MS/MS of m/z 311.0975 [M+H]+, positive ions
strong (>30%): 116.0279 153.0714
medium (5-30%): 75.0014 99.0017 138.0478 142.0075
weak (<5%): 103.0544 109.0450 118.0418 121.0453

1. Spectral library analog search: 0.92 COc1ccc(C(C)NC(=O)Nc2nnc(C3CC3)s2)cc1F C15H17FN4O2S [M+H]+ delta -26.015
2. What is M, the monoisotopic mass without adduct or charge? 310.0900
3. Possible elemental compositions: C13H15FN4O2S (+0.8 ppm), C12H17ClF2N2O3 (+2.1 ppm), C12H14N4O6 (-3.6 ppm), C18H15ClN2O (+9.5 ppm); 59 CHNOPSFCl formulas within 10 ppm
4. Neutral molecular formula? C13H15FN4O2S
5. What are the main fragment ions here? 153.0714 C9H10FO+; 142.0075 C4H4N3OS+; 116.0279 C3H6N3S+; 103.0544 C8H7+
6. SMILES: C(=O)(Nc1nnc(C)s1)NC(C)c1ccc(OC)c(F)c1
7. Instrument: Bruker timsTOF Pro 2
8. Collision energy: 40 eV
9. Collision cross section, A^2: 172.6
